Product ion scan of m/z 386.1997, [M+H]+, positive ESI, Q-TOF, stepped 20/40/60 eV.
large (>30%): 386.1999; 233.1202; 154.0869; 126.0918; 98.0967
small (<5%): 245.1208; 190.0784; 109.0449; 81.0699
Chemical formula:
C20H24FN5O2
Identify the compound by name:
1-(2-{3-[(3-fluorophenyl)methyl]-5H,6H,7H,8H-[1,2,4]triazolo[4,3-a]pyrazin-7-yl}-2-oxoethyl)azepan-2-one
Give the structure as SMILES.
O=C1CCCCCN1CC(=O)N1CCn2c(Cc3cccc(F)c3)nnc2C1
